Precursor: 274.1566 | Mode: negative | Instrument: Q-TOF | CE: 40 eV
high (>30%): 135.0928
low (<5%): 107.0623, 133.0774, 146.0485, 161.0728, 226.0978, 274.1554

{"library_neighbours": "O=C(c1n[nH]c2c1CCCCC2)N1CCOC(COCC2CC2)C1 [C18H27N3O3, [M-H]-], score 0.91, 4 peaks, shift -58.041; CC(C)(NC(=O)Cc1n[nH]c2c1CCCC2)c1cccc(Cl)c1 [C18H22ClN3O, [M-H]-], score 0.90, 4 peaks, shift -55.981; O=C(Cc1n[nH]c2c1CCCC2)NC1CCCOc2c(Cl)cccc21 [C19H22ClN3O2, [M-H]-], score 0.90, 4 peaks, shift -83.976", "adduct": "[M-H]-", "formula": "C15H21N3O2", "smiles": "CCc1ccc(C)nc1NC(=O)C1CCCC(=O)N1C"}
